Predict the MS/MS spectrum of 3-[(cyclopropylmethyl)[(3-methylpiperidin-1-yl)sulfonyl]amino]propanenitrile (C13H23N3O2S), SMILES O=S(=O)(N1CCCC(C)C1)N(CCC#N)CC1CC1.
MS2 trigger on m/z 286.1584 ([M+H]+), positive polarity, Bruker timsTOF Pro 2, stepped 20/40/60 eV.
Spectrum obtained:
84.0809:38 96.0808:9 98.0967:66 100.1122:29 108.0812:26 162.0589:60 187.0541:90 191.0853:22 232.1120:42 244.1118:22 245.1293:20 286.1587:100
Ion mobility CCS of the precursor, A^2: 159.7
